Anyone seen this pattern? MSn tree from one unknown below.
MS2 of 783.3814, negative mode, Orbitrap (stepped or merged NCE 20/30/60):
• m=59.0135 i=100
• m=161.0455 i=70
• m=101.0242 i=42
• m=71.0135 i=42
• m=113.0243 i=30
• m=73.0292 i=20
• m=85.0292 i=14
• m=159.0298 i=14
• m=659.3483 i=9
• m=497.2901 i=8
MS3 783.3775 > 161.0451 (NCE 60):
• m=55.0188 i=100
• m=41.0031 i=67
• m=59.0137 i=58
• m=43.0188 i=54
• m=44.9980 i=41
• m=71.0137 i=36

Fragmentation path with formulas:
C39H59O16- -(C33H50O11)-> C6H9O5-
{"adduct": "[M+HCOO]-", "formula": "C38H58O14", "class": "Lipids and lipid-like molecules > Steroids and steroid derivatives > Steroid lactones", "np_class": "Terpenoids > Steroids > Cardenolides", "smiles": "COC1CC(OC2CCC3(C)C(CCC4C3CCC3(C)C(C5=CC(=O)OC5)C(OC(C)=O)CC43O)C2)OC(C)C1OC1OC(CO)C(O)C(O)C1O", "name": "Urechitoxin"}
